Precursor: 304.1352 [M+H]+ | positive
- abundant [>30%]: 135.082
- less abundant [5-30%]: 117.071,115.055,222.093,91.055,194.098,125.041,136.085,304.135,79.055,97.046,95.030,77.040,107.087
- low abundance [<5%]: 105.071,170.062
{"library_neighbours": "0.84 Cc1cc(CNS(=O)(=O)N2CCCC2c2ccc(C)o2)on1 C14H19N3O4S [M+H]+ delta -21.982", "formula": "C17H18FNO3", "rdbe": "9", "smiles": "Cc1ccc(C2CCCN2C(=O)COc2ccccc2F)o1", "instrument": "Bruker timsTOF Pro 2", "collision_energy": "20/40/60 eV combined"}
